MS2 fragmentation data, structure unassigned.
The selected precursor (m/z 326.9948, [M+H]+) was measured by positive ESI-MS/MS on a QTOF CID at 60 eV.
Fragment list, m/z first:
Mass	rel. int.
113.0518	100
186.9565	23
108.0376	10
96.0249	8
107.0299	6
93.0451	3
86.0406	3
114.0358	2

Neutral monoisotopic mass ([M+H]+): 326.9948 - 1.0073 = 325.9875 Da
Allowing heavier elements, C13H9BrF2N2O fits at +2.7 ppm (RDBE 9).
Diagnostic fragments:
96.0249 C5H3FN+, loss of C8H7BrFNO
93.0451 C5H5N2+, loss of C8H5BrF2O
Putative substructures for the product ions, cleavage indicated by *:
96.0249 *c1ccncc1F
93.0451 *Nc1ccncc1*
We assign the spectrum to 2-(5-bromo-2-fluorophenyl)-N-(3-fluoropyridin-4-yl)acetamide, formula C13H9BrF2N2O, SMILES C(C(=O)Nc1ccncc1F)c1cc(Br)ccc1F.
